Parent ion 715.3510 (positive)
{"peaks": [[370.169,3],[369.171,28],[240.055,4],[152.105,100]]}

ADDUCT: [2M+Na]+
NEUTRAL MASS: 346.1805
FORMULA: C18H23FN4O2
SMILES: C(C(C)O)C1CCCN1C(=O)Nc1cc(-c2ccc(F)cc2)n(C)n1
INSTRUMENT: Bruker timsTOF Pro 2
COLLISION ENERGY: 60 eV
CCS: 275.3
